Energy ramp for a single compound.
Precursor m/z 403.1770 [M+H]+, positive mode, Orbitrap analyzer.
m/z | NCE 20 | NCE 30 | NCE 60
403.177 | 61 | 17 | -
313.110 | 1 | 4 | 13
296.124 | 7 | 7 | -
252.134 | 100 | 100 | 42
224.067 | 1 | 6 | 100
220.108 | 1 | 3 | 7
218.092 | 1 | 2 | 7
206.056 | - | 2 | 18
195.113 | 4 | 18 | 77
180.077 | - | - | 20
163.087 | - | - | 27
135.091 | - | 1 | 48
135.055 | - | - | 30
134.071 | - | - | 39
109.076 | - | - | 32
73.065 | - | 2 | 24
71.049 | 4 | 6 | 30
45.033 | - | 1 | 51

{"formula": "C20H23FN4O4", "smiles": "COCCCn1c(C(=O)Nc2ccc(C)c(F)c2)cc2c(=O)n(C)c(=O)n(C)c21"}
